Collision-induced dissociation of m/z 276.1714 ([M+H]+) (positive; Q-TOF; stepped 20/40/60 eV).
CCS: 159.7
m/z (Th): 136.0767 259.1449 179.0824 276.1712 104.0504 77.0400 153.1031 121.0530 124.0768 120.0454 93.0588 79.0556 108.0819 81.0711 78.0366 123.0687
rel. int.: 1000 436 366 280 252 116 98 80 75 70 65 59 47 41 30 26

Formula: C15H21N3O2
Groups: amide; methoxy; primary amine; pyridine
Smiles: COc1cc(CCNC(=O)C2CC(N)C3CC23)ccn1
Name: rac-(1R,2R,4S,5S)-4-amino-N-[2-(2-methoxypyridin-4-yl)ethyl]bicyclo[3.1.0]hexane-2-carboxamide
